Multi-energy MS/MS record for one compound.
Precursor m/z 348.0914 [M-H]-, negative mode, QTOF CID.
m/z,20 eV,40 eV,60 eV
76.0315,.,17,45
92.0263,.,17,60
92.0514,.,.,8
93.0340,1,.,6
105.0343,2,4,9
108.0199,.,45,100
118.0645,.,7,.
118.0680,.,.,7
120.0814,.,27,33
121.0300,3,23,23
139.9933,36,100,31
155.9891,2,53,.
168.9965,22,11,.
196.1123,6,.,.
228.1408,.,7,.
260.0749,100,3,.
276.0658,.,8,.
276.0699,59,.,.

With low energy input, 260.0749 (C14H14NO2S-) is the prominent product ion; with high energy input, 108.0199 (C6H4O2-) is.
formula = C17H19NO5S
smiles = CCOc1ccc(S(=O)(=O)N(CC)c2ccccc2)cc1C(=O)O
